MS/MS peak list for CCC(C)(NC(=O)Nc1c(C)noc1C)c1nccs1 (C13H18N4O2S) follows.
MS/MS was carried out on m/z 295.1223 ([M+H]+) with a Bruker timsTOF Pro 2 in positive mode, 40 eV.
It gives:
142.049 5
140.054 100 C7H10NS+
125.030 10 C6H7NS+
112.022 5 C5H6NS+
99.014 8
98.007 20
86.006 3 C3H4NS+
Ion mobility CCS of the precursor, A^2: 164.4
